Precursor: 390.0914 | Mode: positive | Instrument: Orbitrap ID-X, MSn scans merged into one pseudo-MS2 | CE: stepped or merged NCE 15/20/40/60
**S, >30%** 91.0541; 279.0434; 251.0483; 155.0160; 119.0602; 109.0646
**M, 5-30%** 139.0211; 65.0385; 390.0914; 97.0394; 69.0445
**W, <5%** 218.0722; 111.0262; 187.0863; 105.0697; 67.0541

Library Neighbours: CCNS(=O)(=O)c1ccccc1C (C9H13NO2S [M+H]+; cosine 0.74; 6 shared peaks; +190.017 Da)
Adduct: [M+H]+
Candidate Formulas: C21H12F5NO (+0.6 ppm), C18H16FN3O4S (-1.1 ppm), C19H9F2N7O (+1.2 ppm), C13H25ClNO6PS (+3.2 ppm); 86 CHNOPSFCl formulas within 5 ppm
Formula: C18H16FN3O4S
Fragments: 279.0434 C12H11N2O4S+; 251.0483 C11H11N2O3S+; 91.0541 C7H7+
Rdbe: 12
Smiles: Cc1ccc(S(=O)(=O)n2ccn(CC(=O)Nc3cccc(F)c3)c2=O)cc1
